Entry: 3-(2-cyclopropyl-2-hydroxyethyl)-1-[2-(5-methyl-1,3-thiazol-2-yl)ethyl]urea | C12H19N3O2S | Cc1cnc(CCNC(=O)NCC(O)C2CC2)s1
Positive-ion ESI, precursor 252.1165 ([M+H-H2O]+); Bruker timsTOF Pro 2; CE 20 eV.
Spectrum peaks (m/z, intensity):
252.1180 9 C12H18N3OS+
169.0440 100 C7H9N2OS+
143.0642 19 C6H11N2S+
127.0871 60 C6H11N2O+
126.0378 63 C6H8NS+
84.0807 18 C5H10N+
CCS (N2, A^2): 157.1
